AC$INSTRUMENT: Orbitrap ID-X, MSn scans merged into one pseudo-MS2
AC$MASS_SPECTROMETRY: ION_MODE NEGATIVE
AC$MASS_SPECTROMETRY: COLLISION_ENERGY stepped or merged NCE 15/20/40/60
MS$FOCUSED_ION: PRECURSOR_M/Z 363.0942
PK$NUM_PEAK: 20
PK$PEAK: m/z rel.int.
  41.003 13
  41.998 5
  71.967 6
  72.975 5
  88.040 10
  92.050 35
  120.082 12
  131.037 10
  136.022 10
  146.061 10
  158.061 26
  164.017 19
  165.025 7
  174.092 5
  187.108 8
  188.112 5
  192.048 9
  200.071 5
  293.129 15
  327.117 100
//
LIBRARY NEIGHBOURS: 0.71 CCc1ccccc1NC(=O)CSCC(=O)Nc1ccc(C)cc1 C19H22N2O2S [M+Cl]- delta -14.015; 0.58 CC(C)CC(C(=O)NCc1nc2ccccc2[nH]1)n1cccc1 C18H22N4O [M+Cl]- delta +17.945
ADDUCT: [M+Cl]-
FORMULA: C18H20N2O2S
SMILES: Cc1ccc(NC(=O)CSCC(=O)Nc2ccccc2)c(C)c1
